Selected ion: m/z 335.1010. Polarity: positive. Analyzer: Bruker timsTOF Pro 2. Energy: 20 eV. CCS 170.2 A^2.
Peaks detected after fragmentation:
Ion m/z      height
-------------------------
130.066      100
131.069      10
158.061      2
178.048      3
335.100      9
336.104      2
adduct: [M+H]+
formula: C17H13F3N2O2
smiles: c1(OC(F)(F)F)ccccc1NC(=O)Cc1c[nH]c2ccccc12
